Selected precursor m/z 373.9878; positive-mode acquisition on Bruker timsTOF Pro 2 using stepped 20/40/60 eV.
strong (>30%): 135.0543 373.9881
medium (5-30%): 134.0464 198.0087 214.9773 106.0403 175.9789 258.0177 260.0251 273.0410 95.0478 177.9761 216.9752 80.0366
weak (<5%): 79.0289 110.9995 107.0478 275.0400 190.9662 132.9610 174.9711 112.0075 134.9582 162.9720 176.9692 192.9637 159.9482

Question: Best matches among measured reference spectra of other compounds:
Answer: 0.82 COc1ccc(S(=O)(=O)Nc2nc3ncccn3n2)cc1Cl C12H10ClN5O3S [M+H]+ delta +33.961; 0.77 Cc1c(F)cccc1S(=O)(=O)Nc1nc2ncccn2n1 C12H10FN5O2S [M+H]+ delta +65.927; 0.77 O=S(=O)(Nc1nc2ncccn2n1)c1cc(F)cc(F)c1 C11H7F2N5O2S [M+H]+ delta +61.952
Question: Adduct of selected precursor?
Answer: [M+H]+
Question: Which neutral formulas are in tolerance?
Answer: C12H9Cl2N5O3S (+0.6 ppm), C15HF6NO4 (-1.2 ppm), C9H5F5N5O2PS (-4.4 ppm), C8H15ClF2NO5PS2 (+5.2 ppm), C9H13Cl2N5O3S2 (-8.5 ppm); 140 CHNOPSFCl formulas within 10 ppm
Question: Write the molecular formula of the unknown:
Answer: C12H9Cl2N5O3S
Question: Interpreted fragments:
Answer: 134.0464 C5H4N5+
Question: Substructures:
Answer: methoxy, sulfonamide, benzene ring, pyrimidine, aryl chloride
Question: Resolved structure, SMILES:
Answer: COc1cc(Cl)c(S(=O)(=O)Nc2nc3ncccn3n2)cc1Cl
Question: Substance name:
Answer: 2,5-dichloro-4-methoxy-N-{[1,2,4]triazolo[1,5-a]pyrimidin-2-yl}benzene-1-sulfonamide
